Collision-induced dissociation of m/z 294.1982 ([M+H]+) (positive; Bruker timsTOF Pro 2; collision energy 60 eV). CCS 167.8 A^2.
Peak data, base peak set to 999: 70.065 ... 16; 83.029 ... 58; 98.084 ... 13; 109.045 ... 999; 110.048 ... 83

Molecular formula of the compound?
C16H24FN3O
Label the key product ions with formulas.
109.045 C7H6F+
Inferred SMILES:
CN1CCN(CCCNC(=O)Cc2cccc(F)c2)CC1
Name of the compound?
2-(3-fluorophenyl)-N-[3-(4-methylpiperazin-1-yl)propyl]acetamide
